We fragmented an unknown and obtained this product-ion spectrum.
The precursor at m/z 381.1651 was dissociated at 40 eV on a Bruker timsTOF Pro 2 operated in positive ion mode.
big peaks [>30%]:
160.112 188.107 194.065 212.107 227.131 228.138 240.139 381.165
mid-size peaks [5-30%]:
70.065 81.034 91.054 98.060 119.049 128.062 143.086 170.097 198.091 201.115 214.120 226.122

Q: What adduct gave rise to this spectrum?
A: [M+H]+
Q: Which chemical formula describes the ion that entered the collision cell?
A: C19H26FN2O3S+
Q: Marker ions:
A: 70.065 = pyrrolinium (proline/pyrrolidine immonium)
Q: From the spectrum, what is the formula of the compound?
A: C19H25FN2O3S
Q: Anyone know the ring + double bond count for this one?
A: 8
Q: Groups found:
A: sulfonamide; benzene ring; pyrrolidine
Q: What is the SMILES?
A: CC(C)c1oc(C2CCCN2S(=O)(=O)CCCF)nc1-c1ccccc1
